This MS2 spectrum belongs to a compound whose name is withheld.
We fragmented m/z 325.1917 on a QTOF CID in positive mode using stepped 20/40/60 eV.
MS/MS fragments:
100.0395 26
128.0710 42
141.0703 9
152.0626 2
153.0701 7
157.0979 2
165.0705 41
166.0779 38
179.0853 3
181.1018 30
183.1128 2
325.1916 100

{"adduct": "[M+H]+", "formula": "C20H24N2O2", "name": "3-{3-[2-(naphthalen-1-yl)pyrrolidin-1-yl]propyl}-1,3-oxazolidin-2-one", "smiles": "O=C1OCCN1CCCN1CCCC1c1cccc2ccccc12"}
